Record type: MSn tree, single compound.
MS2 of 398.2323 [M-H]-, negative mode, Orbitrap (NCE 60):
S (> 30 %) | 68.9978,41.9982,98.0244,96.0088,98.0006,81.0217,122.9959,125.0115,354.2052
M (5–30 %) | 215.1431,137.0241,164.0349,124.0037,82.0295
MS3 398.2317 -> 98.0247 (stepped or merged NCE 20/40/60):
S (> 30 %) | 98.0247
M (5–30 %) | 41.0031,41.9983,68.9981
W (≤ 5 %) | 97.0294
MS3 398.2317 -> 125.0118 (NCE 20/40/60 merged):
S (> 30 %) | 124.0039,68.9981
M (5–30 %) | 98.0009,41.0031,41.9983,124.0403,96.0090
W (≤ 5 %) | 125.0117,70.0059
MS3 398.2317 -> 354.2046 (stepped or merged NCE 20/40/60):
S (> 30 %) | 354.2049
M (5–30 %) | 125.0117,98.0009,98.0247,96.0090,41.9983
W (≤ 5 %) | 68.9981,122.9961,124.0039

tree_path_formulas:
C24H32NO4- -(C20H28O2)-> C4H4NO2-
C24H32NO4- -(C19H29O)-> C5H3NO3-
{"formula": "C24H33NO4", "smiles": "OC(C)C1NC(=O)C(=C(O)C2(C)C(C=CC=CC)C=CC3CC(C)CCC32)C1=O", "name": "Altersetin"}
